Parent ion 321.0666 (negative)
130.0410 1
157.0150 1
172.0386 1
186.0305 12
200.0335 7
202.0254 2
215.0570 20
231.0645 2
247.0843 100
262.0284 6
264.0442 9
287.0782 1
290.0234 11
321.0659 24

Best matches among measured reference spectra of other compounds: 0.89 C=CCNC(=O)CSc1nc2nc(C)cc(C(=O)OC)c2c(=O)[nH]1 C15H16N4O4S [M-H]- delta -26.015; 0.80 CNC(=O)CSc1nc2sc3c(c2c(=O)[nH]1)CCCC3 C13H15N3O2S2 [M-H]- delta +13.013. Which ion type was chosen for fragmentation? [M-H]-. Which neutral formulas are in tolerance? C13H14N4O4S (+0.9 ppm), C9H18F3N2O3PS (+3.4 ppm), C8H15ClN8O2S (+3.6 ppm), C13H11FN4O5 (+7.9 ppm); 84 CHNOPSFCl formulas within 10 ppm. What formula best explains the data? C13H14N4O4S. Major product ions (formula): 290.0234 C12H8N3O4S-, 264.0442 C11H10N3O3S-, 186.0305 C9H4N3O2-. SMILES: CNC(=O)CSc1nc2nc(C)cc(C(=O)OC)c2c(=O)[nH]1. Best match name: methyl 7-methyl-2-{[(methylcarbamoyl)methyl]sulfanyl}-4-oxo-3H,4H-pyrido[2,3-d]pyrimidine-5-carboxylate. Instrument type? Bruker timsTOF Pro 2. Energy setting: 20/40/60 eV combined. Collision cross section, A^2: 174.0.
